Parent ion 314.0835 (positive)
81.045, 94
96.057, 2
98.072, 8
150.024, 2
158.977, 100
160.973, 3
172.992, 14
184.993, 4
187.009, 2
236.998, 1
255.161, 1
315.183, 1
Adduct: [M+H]+
Candidate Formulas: C11H18Cl2FN3O2 (+0.7 ppm), C6H15ClF3N5O4 (-0.8 ppm), C14H17Cl2N3O (+4.3 ppm), C13H11N7OS (+5.3 ppm), C11H13FN5O3P (+7.1 ppm); 55 CHNOPSFCl formulas within 10 ppm
Formula: C14H17Cl2N3O
Fragments: 172.992 C8H7Cl2+, 158.977 C7H5Cl2+, 81.045 C4H5N2+
Groups: methoxy; secondary amine; benzene ring; pyrazole; aryl chloride
Smiles: COCCC(NCc1cc[nH]n1)c1ccc(Cl)c(Cl)c1
Name: [1-(3,4-dichlorophenyl)-3-methoxypropyl][(1H-pyrazol-3-yl)methyl]amine
Instrument: Bruker timsTOF Pro 2
Collision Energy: 40 eV
